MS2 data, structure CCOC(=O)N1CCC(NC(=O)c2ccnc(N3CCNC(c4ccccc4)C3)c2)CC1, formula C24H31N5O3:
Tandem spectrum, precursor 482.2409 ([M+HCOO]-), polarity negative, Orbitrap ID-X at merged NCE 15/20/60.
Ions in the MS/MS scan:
41.9980 | 34 [CNO-]
44.9976 | 478 [CHO2-]
93.0452 | 62 [C5H5N2-]
107.0610 | 69 [C6H7N2-]
130.0653 | 24 [C9H8N-]
132.0816 | 137 [C9H10N-]
183.0924 | 285
236.1198 | 21 [C15H14N3-]
238.1348 | 582 [C15H16N3-]
436.2351 | 1000 [C24H30N5O3-]
